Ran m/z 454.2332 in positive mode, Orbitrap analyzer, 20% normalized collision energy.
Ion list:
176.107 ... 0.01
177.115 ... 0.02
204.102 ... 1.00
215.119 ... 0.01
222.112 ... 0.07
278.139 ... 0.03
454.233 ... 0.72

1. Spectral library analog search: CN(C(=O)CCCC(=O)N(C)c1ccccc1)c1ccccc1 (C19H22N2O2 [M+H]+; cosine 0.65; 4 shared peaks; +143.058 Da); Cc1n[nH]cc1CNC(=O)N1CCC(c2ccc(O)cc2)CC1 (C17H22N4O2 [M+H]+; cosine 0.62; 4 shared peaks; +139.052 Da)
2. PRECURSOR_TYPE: [M+H]+
3. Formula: C25H31N3O5
4. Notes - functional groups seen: alcohol; methoxy; benzene ring; pyridine
5. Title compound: Cenerimod
6. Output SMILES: CCc1cc(-c2noc(-c3cc(OC)nc(C4CCCC4)c3)n2)cc(C)c1OCC(O)CO
